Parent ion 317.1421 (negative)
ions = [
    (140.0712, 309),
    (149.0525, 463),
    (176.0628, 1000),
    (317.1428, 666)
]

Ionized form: [M-H]-. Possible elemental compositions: C16H19FN4O2 (+0.5 ppm), C13H23ClF4N2 (+2.5 ppm), C16H24F2O2S (+9.0 ppm); 38 CHNOPSFCl formulas within 10 ppm. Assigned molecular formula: C16H19FN4O2. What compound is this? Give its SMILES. O=C(Nc1cnn(-c2ccccc2F)c1)NC1CCC(O)CC1. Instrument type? Bruker timsTOF Pro 2. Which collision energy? 20 eV. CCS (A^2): 184.3.
